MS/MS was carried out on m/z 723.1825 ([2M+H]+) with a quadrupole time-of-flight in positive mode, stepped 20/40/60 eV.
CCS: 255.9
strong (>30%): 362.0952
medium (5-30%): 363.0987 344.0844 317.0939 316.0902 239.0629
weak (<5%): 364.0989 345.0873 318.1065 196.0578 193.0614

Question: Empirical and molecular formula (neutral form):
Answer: C17H13F2N3O4
Question: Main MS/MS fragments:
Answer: 362.0952 C17H14F2N3O4+; 344.0844 C17H12F2N3O3+; 239.0629 C11H9F2N2O2+
Question: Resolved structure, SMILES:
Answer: c1(C(=O)O)ccc(C(=O)NC2CCN(c3c(F)cccc3F)C2=O)cn1
